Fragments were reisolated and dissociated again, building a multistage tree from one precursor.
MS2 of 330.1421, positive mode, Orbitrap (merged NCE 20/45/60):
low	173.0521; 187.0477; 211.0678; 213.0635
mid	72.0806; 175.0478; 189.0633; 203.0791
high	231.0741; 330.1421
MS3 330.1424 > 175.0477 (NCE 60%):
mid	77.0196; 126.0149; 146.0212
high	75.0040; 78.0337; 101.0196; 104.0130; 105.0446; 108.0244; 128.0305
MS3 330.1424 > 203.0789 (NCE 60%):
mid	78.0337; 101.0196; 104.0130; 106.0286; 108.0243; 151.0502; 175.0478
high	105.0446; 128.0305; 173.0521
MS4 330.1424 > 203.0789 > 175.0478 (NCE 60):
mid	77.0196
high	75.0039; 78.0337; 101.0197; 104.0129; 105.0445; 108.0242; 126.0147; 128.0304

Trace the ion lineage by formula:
C15H19F3N3O2+ -(C8H13NO2)-> C7H6F3N2+
C15H19F3N3O2+ -(C6H9NO2)-> C9H10F3N2+ -(C2H4)-> C7H6F3N2+
Ion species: [M+H]+
What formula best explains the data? C15H18F3N3O2
Name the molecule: 2-(pyrrolidine-1-carbonyl)-4-[6-(trifluoromethyl)pyridin-2-yl]morpholine
Structure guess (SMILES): O=C(C1CN(c2cccc(C(F)(F)F)n2)CCO1)N1CCCC1
